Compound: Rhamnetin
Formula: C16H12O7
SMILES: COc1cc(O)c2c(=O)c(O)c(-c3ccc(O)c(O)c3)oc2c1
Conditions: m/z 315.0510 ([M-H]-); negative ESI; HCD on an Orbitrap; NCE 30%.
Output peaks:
- abundant (30-100%): 165.0187 315.0496
- less abundant (5-30%): 121.0290 193.0133 287.0548 300.0261
- low abundance (0-5%): 149.0243
